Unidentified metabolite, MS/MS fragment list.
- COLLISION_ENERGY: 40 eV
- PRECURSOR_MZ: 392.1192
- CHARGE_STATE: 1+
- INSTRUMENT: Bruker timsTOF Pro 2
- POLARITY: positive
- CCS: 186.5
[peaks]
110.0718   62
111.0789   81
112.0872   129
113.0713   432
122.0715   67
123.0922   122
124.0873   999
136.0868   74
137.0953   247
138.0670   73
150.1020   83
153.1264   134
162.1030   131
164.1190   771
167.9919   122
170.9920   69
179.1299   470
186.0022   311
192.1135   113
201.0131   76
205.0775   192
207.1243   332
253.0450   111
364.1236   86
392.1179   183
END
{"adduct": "[M+H]+", "formula": "C17H18FN5O3S", "smiles": "Cc1cc(N2CCCC(NS(=O)(=O)c3cccc(F)c3C#N)C2=O)n(C)n1"}
